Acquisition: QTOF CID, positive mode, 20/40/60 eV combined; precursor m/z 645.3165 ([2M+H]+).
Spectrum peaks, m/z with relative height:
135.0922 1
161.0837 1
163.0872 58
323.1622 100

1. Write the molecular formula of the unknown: C17H18N6O
2. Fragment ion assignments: 323.1622 C17H19N6O+; 163.0872 C9H11N2O+
3. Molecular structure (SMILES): O=C(Nc1cccc(-c2nnc[nH]2)c1)c1n[nH]c2c1CCCCC2
4. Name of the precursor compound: N-[3-(4H-1,2,4-triazol-3-yl)phenyl]-1H,4H,5H,6H,7H,8H-cyclohepta[c]pyrazole-3-carboxamide
